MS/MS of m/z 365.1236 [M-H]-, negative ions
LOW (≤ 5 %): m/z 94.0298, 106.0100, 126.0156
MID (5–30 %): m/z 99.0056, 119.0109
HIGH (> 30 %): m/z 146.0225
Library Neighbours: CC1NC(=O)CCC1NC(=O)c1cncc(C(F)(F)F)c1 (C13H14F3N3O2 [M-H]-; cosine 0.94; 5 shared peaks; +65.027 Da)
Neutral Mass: 366.1304
Formula: C17H17F3N4O2
Fragments: 146.0225 C6H3F3N-
Smiles: O=C(NCc1cccc(N2CCOCC2)n1)c1cncc(C(F)(F)F)c1
Instrument: Bruker timsTOF Pro 2
Collision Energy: 60 eV
Ccs: 191.7
